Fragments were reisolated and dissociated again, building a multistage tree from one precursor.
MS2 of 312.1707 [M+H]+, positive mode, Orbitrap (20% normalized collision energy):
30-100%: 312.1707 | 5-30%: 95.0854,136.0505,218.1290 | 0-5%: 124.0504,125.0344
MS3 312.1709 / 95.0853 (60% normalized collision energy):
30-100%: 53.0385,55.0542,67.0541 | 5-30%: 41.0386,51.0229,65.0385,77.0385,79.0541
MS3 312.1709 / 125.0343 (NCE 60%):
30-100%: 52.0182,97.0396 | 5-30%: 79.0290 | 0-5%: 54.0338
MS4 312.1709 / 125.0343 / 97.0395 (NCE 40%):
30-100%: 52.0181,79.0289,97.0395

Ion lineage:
C18H22N3O2+, minus C11H11N3O2 gives C7H11+
{"formula": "C18H21N3O2", "smiles": "O=C(c1cnccn1)N1CCC(CCOc2ccccc2)CC1", "name": "2-[4-(2-PHENOXYETHYL)PIPERIDINE-1-CARBONYL]PYRAZINE"}
